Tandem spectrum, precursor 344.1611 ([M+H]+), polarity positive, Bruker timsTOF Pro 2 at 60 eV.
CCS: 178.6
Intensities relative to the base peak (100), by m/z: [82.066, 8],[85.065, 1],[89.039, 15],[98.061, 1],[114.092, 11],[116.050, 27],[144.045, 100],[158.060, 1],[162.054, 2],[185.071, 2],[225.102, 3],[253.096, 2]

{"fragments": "144.045 C9H6NO+; 116.050 C8H6N+; 114.092 C6H12NO+; 82.066 C5H8N+", "formula": "C18H21N3O4", "rdbe": "10", "groups": "amide; methoxy; benzene ring; pyridine; pyrrolidine", "smiles": "CNC(=O)C1(COC)CCCN1C(=O)c1cc(=O)c2ccccc2[nH]1"}
